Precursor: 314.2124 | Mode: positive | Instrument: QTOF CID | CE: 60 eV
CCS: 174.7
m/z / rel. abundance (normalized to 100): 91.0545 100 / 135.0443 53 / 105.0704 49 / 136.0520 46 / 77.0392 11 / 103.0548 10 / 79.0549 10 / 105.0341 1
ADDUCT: [M+H]+
FORMULA: C20H27NO2
GROUPS: methoxy, secondary amine, benzene ring
SMILES: COc1cccc(CNC(c2ccccc2)C(C)(C)C)c1OC
